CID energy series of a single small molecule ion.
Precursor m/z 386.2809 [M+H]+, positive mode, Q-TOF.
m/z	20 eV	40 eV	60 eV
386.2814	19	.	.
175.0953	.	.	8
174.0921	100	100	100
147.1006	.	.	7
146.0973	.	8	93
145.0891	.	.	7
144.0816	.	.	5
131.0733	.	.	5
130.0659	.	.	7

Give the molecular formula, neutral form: C23H35N3O2. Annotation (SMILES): c1cc(CN2CCC(CCCN3CCOCC3)CC2)cc2c1N(C)C(=O)CC2. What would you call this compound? 1-methyl-6-({4-[3-(morpholin-4-yl)propyl]piperidin-1-yl}methyl)-1,2,3,4-tetrahydroquinolin-2-one.
